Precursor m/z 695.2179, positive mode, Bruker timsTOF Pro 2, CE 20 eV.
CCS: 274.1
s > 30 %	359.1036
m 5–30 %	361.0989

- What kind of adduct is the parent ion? [2M+Na]+
- Calc. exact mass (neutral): 336.1144
- Elemental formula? C16H20N2O4S
- Annotate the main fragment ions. 359.1036 C16H20N2NaO4S+
